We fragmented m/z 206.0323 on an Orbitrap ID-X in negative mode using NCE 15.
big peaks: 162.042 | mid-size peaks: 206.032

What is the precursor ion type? [M-H]-. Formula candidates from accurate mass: C7H5N5O3 (+1.6 ppm), C5H7F2N5S (+2.7 ppm), C7H13NO2S2 (+3.9 ppm). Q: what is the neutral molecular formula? C7H5N5O3. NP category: Alkaloids > Pseudoalkaloids. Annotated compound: pterin-6-carboxylic acid. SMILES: Nc1nc(=O)c2nc(C(=O)O)cnc2[nH]1. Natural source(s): Capsicum annuum.
